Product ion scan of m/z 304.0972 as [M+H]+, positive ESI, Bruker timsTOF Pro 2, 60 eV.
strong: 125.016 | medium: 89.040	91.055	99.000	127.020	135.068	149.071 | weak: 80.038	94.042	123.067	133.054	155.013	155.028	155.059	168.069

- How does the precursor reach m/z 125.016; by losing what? C7H9N5O
- Telltale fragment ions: 125.016 = chlorobenzyl, 91.055 = benzyl/tropylium
- Neutral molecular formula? C14H14ClN5O
- double_bond_equivalents: 10
- Substructure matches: methoxy, benzene ring, aryl chloride
- What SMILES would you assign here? COc1cccc(Cl)c1CNc1ccc2nc(C)nn2n1
